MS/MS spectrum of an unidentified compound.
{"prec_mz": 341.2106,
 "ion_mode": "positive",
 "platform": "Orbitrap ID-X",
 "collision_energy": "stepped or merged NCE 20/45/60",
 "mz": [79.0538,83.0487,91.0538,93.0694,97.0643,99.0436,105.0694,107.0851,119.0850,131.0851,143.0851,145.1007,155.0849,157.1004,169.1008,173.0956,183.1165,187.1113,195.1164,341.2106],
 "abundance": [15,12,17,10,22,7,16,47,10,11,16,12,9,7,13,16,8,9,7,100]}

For [M+H-H2O]+ the neutral molecule weighs 341.2106 + 17.0033 = 358.2139.
Only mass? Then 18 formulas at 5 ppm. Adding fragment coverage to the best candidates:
C16H31N4O3P +1.4 ppm, 86%
C22H30O4 -1.5 ppm, 100%
C15H27FN6O3 +2.9 ppm, 86%
Top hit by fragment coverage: C22H30O4 [-1.5 ppm, RDBE 8]
What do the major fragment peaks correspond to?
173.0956 C12H13O+, loss of C10H16O2
169.1008 C13H13+, loss of C9H16O3
145.1007 C11H13+, loss of C11H16O3
143.0851 C11H11+, loss of C11H18O3
107.0851 C8H11+, loss of C14H18O3
105.0694 C8H9+, loss of C14H20O3
97.0643 C6H9O+, loss of C16H20O2
91.0538 C7H7+, loss of C15H22O3
79.0538 C6H7+, loss of C16H22O3
Annotation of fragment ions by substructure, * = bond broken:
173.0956 *CC1C(*)C=CC2=CC(=O)CCC21C
Our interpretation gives Canrenoic acid (C22H30O4): CC12CCC(=O)C=C1C=CC1C2CCC2(C)C1CCC2(O)CCC(=O)O
